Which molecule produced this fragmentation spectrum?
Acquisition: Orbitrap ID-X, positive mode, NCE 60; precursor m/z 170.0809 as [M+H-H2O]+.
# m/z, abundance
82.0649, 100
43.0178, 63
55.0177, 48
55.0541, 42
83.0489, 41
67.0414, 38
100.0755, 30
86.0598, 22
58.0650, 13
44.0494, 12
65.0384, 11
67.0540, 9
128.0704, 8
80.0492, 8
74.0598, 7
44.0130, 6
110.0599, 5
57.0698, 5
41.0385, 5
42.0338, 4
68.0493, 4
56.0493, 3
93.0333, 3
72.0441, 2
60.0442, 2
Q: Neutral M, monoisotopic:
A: 187.0845
Q: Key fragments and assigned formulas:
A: 82.0649 C5H8N+, 55.0177 C3H3O+, 43.0178 C2H3O+
Q: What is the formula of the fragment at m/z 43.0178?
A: C2H3O+
Q: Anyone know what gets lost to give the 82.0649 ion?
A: C3H4O3
Q: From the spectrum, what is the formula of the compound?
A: C8H13NO4
Q: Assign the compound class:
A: Organic acids and derivatives > Keto acids and derivatives > Medium-chain keto acids and derivatives
Q: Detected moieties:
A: carboxylic acid, amide, ketone
Q: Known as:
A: Alaremycin 2
Q: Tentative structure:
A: CC(=O)NC(C)C(=O)CCC(=O)O
